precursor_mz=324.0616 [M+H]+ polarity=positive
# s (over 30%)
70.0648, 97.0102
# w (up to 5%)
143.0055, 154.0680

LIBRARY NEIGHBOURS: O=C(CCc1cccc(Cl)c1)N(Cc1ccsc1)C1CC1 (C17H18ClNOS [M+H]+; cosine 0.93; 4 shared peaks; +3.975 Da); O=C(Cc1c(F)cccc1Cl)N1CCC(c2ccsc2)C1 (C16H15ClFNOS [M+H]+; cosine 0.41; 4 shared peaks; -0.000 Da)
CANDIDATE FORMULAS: C16H15ClFNOS (-1.1 ppm), C7H19FN3O4PS2 (+1.4 ppm), C11H12F3N3O3S (-2.5 ppm), C12H16F2NO3PS (-4.1 ppm), C11H18ClN3O2S2 (+4.4 ppm); 39 CHNOPSFCl formulas within 5 ppm
FORMULA: C16H15ClFNOS
SMILES: O=C(Cc1c(F)cccc1Cl)N(Cc1ccsc1)C1CC1
INSTRUMENT: Orbitrap ID-X
COLLISION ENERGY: 30% (normalized)
